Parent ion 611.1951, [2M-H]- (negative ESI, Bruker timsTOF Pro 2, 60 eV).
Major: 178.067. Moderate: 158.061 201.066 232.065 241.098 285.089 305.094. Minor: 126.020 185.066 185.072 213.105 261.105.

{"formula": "C15H15FN2O4", "smiles": "N1(c2ccc(F)c(C(=O)NC3(C(=O)O)CC3)c2)CCCC1=O"}
